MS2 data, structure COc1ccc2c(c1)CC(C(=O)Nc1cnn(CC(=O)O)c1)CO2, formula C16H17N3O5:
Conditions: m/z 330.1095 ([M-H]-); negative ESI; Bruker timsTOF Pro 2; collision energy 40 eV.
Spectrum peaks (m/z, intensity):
strong (>30%) at m/z 162.0323 [C7H4N3O2-]; 148.0528 [C7H6N3O-]; 121.0288 [C7H5O2-].
medium (5-30%) at m/z 175.0402 [C10H7O3-]; 177.0559 [C10H9O3-]; 134.0373 [C6H4N3O-]; 237.0664 [C14H9N2O2-]; 161.0248.
CCS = 172.8
